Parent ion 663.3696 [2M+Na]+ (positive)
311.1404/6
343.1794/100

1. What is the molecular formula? C18H25FN2O2
2. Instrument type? Bruker timsTOF Pro 2
3. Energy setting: 60 eV
4. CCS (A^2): 254.7
